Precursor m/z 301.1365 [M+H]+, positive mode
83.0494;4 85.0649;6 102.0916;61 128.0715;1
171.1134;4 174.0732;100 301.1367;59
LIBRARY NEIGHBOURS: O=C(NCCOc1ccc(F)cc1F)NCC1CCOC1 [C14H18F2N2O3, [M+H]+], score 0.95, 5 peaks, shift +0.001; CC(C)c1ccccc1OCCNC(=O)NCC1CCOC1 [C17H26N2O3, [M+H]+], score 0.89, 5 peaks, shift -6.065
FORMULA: C14H18F2N2O3
FRAGMENTS: 174.0732 C8H10F2NO+; 171.1134 C8H15N2O2+; 102.0916 C5H12NO+; 85.0649 C5H9O+; 83.0494 C5H7O+
SMILES: C1(CNC(=O)NCCOc2ccc(F)c(F)c2)CCOC1
INSTRUMENT: Bruker timsTOF Pro 2
COLLISION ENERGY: 20 eV
CCS: 168.4
